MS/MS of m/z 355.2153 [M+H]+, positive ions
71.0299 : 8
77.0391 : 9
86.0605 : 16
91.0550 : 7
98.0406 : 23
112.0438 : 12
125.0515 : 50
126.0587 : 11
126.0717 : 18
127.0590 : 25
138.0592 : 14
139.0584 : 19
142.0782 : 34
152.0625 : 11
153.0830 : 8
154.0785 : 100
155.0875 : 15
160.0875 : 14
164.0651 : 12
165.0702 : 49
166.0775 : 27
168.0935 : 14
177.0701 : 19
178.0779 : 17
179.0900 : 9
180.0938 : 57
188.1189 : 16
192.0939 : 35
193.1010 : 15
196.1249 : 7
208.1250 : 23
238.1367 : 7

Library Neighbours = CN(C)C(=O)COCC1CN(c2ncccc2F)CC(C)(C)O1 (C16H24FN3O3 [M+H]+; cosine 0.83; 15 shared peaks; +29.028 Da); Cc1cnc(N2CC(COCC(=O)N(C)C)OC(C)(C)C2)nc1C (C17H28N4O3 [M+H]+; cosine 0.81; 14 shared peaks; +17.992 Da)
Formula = C17H27FN4O3
Fragments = 192.0939 C10H11FN3+, 180.0938 C9H11FN3+, 154.0785 C7H9FN3+, 142.0782 C6H9FN3+, 125.0515 C6H6FN2+
Smiles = CCc1ncnc(N2CC(COCC(=O)N(C)C)OC(C)(C)C2)c1F
Instrument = Bruker timsTOF Pro 2
Collision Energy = 60 eV
Ccs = 180.8
